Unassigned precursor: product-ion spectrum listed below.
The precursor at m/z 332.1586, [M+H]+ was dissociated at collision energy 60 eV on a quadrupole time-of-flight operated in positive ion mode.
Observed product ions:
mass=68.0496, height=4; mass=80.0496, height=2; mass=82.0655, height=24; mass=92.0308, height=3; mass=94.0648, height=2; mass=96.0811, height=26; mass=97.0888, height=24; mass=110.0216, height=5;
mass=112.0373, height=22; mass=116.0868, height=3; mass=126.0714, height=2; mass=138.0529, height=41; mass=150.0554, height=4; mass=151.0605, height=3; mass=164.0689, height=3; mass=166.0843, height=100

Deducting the [M+H]+ adduct from the precursor gives 332.1586 - 1.0073 = 331.1513 Da.
Accurate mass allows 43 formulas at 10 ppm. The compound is C15H20F3N3O2 (+1.7 ppm, 6 rings plus double bonds).
The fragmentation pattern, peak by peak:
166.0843 C7H11F3N+, loss of C8H10N2O2
150.0554 C8H8NO2+, loss of C7H13F3N2
138.0529 C5H7F3N+, loss of C10H14N2O2
112.0373 C3H5F3N+, loss of C12H16N2O2
110.0216 C3H3F3N+, loss of C12H18N2O2
97.0888 C6H11N+, loss of C9H10F3N2O2
96.0811 C6H10N+, loss of C9H11F3N2O2
82.0655 C5H8N+, loss of C10H13F3N2O2
68.0496 C4H6N+, loss of C11H15F3N2O2
Solution: 2-cyclobutyl-N-[1-methyl-6-(trifluoromethyl)piperidin-3-yl]-1,3-oxazole-4-carboxamide (C15H20F3N3O2), SMILES CN1CC(NC(=O)c2coc(C3CCC3)n2)CCC1C(F)(F)F.
